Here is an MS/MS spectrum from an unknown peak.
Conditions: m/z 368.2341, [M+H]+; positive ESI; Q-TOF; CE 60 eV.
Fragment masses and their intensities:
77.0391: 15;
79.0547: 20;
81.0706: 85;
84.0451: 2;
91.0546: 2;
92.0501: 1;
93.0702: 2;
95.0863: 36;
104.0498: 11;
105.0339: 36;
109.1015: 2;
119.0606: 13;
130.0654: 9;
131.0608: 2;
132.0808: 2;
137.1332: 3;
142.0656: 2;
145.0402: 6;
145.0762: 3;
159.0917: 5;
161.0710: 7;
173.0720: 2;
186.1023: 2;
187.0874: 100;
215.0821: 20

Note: [M+H]+ assumed; M = 368.2341 - 1.0073 = 367.2268 Da.
Candidate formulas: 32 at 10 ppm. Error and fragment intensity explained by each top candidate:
C22H29N3O2 +2.3 ppm, 100%
C14H34ClN7S -4.5 ppm, 69%
C17H30ClN7 +4.6 ppm, 98%
C15H26FN9O +6.5 ppm, 100%
Coverage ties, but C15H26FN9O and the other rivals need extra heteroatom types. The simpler C22H29N3O2 is right (+2.3 ppm; RDBE 10).
Main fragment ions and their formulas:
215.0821 C12H11N2O2+, loss of C10H19N
187.0874 C11H11N2O+, loss of C11H19NO
119.0606 C7H7N2+, loss of C15H23NO2
95.0863 C7H11+, loss of C15H19N3O2
81.0706 C6H9+, loss of C16H21N3O2
79.0547 C6H7+, loss of C16H23N3O2
77.0391 C6H5+, loss of C16H25N3O2; phenyl
Output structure CC1(C)C2CCC1(C)C(NC(=O)CCCc1nnc(-c3ccccc3)o1)C2, formula C22H29N3O2.
